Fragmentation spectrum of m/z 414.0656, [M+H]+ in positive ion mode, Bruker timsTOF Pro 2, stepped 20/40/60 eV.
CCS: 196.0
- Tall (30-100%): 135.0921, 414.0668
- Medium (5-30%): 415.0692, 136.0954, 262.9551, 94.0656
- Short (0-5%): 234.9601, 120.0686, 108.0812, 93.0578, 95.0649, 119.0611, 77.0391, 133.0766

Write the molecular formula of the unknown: C18H15ClF3N3OS
Structure, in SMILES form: Cn1ncc2c1CCCC2NC(=O)c1sc2cc(C(F)(F)F)ccc2c1Cl
Proposed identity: 3-chloro-N-(1-methyl-4,5,6,7-tetrahydro-1H-indazol-4-yl)-6-(trifluoromethyl)-1-benzothiophene-2-carboxamide
